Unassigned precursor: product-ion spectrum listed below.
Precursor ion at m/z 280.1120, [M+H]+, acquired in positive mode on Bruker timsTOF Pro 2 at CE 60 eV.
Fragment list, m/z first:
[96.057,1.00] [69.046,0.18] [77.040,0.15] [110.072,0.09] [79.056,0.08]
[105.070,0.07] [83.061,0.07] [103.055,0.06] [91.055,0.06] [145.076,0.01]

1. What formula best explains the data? C13H17N3O2S
2. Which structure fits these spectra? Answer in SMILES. CCn1cc(NS(=O)(=O)c2ccc(C)cc2C)cn1
